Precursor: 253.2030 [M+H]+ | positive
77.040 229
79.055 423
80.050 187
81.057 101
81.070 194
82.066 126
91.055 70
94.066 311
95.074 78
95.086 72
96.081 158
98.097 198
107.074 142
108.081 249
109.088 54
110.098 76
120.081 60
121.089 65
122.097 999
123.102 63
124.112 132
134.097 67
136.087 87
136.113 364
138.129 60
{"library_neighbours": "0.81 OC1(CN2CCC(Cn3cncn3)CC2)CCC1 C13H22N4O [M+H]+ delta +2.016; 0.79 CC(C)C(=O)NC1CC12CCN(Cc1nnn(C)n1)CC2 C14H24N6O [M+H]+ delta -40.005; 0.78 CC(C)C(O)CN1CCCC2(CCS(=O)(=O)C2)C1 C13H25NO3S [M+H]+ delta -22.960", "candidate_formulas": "C10H25FN4O2 (-1.7 ppm), C13H24N4O (+2.8 ppm)", "formula": "C13H24N4O", "fragments": "136.113 C9H14N+, 122.097 C8H12N+, 108.081 C7H10N+, 98.097 C6H12N+, 94.066 C6H8N+, 81.070 C6H9+, 79.055 C6H7+, 77.040 C6H5+", "smiles": "CCC(C)(O)CN1CCC(Cn2cncn2)CC1", "name": "2-methyl-1-{4-[(1H-1,2,4-triazol-1-yl)methyl]piperidin-1-yl}butan-2-ol", "instrument": "Bruker timsTOF Pro 2", "collision_energy": "60 eV", "ccs": "161.6"}
